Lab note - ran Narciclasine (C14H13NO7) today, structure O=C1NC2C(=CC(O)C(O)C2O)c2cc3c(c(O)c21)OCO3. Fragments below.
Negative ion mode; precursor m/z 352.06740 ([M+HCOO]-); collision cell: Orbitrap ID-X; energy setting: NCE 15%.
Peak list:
strong (>30%): 306.06061 [C14H12NO7-]
medium (5-30%): 288.05023 [C14H10NO6-] 246.03973 [C12H8NO5-]
weak (<5%): 270.03970 [C14H8NO5-]
